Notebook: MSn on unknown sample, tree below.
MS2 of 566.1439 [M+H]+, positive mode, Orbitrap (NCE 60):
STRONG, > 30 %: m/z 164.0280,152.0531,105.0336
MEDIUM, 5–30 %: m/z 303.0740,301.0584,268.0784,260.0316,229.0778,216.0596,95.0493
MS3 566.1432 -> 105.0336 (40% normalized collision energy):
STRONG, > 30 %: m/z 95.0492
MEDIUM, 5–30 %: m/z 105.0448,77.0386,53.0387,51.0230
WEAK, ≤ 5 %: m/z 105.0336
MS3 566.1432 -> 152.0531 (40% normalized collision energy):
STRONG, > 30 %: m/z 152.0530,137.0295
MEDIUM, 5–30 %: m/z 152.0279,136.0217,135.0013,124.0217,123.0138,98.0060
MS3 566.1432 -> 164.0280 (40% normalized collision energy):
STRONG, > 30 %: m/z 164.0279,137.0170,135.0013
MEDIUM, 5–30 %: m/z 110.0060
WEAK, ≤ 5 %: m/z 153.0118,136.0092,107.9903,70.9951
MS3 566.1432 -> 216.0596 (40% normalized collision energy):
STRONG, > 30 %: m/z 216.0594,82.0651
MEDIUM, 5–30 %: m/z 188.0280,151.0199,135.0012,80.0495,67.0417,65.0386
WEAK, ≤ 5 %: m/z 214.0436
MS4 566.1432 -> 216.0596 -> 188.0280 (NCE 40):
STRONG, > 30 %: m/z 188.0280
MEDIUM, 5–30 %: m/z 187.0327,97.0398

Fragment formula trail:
C29H24N7O2S2+ -(C22H19N7OS2)-> C7H5O+
C29H24N7O2S2+ -(C21H14N6O2S)-> C8H10NS+
C29H24N7O2S2+ -(C22H18N4O2S)-> C7H6N3S+
C29H24N7O2S2+ -(C18H14N4O2S)-> C11H10N3S+ -(C2H4)-> C9H6N3S+
Anyone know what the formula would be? C29H23N7O2S2. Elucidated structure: O=C(c1ccccc1)c1ccc2nc(NC(=O)c3csc(C4CCN(c5ncnc6ccsc56)CC4)n3)[nH]c2c1.
